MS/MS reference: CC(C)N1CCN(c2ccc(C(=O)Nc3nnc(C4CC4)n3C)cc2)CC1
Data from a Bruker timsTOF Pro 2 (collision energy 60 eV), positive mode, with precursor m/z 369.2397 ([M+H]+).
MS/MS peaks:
77.0399	20	C6H5+
84.0810	12	C5H10N+
91.0544	20
105.0337	84	C7H5O+
117.0570	12	C8H7N+
118.0422	30	C6H4N3+
118.0658	16	C8H8N+
119.0729	15	C8H9N+
131.0740	16	C9H9N+
146.0605	66	C9H8NO+
160.0998	58	C10H12N2+
165.0776	57	C7H9N4O+
188.1314	99	C12H16N2+
189.1030	21	C11H13N2O+
231.1492	100	C14H19N2O+
284.1516	33	C15H18N5O+
